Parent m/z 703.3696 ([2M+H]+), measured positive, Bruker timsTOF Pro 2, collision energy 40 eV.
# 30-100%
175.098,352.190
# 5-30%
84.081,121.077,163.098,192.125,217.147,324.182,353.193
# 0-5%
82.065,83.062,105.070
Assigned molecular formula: C18H21N7O. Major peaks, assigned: 352.190 C18H22N7O+, 121.077 C7H9N2+, 105.070 C8H9+, 84.081 C5H10N+, 82.065 C5H8N+. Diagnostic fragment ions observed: 84.081 = tetrahydropyridinium (piperidine type). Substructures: amide, benzene ring, piperidine. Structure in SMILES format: O=C(CCc1ccccc1)N1CCC(Nc2ccc3nnnn3n2)CC1.
